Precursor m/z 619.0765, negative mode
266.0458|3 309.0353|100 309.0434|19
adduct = [2M-H]-
neutral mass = 310.0424
formula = C13H11FN2O4S
fragments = 309.0353 C13H10FN2O4S-
instrument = Bruker timsTOF Pro 2
collision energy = 20 eV
ccs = 223.5
